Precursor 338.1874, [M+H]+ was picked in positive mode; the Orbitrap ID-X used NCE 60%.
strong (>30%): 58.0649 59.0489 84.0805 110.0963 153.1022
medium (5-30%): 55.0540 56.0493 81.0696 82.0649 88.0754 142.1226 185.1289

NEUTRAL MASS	337.1802
PRECURSOR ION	C17H25FN3O3+
FRAGMENTS	153.1022 C8H13N2O+, 110.0963 C7H12N+, 84.0805 C5H10N+, 59.0489 C3H7O+, 58.0649 C3H8N+
DIAGNOSTIC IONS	84.0805 = tetrahydropyridinium (piperidine type)
FORMULA	C17H24FN3O3
RDBE	7
GROUPS	amide, methoxy, tertiary amine, benzene ring, piperidine, aryl fluoride
SMILES	Fc1cc(C)ccc1NC(=O)C(=O)NC1CCN(CCOC)CC1
